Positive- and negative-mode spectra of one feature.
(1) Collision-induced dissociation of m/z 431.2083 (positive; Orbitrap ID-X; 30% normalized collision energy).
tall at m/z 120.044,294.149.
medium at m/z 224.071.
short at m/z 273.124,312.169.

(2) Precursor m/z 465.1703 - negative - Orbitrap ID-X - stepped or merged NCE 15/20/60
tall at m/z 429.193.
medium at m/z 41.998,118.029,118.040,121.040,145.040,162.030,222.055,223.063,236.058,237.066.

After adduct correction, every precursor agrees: 430.2010 from 431.2083 as [M+H]+; 430.2009 from 465.1703 as [M+Cl]-.
Give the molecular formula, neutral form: C25H26N4O3
What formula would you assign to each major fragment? from the [M+Cl]- precursor, 429.193 C25H25N4O3-; 223.063 C12H7N4O-; 222.055 C14H8NO2-; 118.029 C7H4NO-; 41.998 CNO-
Write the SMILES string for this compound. CCCCCOc1ccc(C2Nc3ccccc3C(=O)N2NC(=O)c2ccncc2)cc1
